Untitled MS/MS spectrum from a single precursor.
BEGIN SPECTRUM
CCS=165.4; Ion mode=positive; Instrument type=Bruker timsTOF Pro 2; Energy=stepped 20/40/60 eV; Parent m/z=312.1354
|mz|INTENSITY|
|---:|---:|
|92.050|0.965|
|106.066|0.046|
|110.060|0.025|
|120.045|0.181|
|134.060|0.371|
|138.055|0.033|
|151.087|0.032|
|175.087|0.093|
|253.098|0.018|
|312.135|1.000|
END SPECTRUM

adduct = [M+H]+
neutral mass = 311.1270
formula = C17H17N3O3
groups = amide; benzene ring; pyridine
smiles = C1(C(=O)NC)CN(C(=O)c2cccc(C)n2)c2ccccc2O1
